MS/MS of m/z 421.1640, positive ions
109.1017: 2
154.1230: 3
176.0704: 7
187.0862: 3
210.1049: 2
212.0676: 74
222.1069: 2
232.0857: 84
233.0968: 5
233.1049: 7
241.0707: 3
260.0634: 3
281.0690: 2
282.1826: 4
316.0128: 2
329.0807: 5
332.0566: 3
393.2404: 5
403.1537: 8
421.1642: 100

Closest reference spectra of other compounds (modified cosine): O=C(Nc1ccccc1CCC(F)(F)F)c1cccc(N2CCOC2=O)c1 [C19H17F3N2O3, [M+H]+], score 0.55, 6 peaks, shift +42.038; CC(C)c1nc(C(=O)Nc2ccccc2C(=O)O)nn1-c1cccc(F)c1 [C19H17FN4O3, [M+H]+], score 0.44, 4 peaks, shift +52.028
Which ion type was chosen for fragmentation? [M+Na]+
Possible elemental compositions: C13H27FN6O5S (0.0 ppm), C11H21F3N10O3 (-0.6 ppm), C24H22N4O2 (+1.3 ppm), C21H26ClF3N2 (+2.8 ppm), C14H28F2N6OS2 (+3.4 ppm); 102 CHNOPSFCl formulas within 10 ppm
Write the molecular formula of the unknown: C24H22N4O2
What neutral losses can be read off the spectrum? H2O (water) to 403.1537
functional_groups: amide, benzene ring, imidazole
Output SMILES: O=C(CCCNC(=O)c1ccccc1)Nc1ccccc1-c1nc2ccccc2[nH]1
Which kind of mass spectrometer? Bruker timsTOF Pro 2
Collision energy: 40 eV
CCS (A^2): 199.2
